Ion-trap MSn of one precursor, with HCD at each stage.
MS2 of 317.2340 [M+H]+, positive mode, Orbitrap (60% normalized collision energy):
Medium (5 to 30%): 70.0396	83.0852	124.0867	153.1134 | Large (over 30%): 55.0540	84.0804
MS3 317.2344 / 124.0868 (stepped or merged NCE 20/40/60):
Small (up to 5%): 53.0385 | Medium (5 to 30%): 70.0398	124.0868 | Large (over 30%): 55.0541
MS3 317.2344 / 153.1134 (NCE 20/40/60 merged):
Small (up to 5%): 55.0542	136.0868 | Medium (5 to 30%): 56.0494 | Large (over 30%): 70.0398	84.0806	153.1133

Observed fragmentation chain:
C18H29N4O+, minus C12H19NO gives C6H10N3+
C18H29N4O+, minus C11H16O gives C7H13N4+
Question: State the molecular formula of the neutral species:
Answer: C18H28N4O
Question: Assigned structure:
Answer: O=C(CC1CCCC1)N1CCCCC1c1nncn1CC1CC1
Question: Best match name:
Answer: 2-CYCLOPENTYL-1-{2-[4-(CYCLOPROPYLMETHYL)-4H-1,2,4-TRIAZOL-3-YL]PIPERIDIN-1-YL}ETHAN-1-ONE
